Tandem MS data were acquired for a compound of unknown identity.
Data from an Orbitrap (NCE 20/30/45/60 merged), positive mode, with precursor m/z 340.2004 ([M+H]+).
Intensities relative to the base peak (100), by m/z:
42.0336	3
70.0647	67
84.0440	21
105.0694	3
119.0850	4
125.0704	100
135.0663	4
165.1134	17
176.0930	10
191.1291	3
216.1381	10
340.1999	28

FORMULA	C20H25N3O2
SMILES	Cc1cccc(CCC(=O)N2CCC(Oc3cc(C)nc(C)n3)C2)c1
NAME	1-{3-[(2,6-dimethylpyrimidin-4-yl)oxy]pyrrolidin-1-yl}-3-(3-methylphenyl)propan-1-one
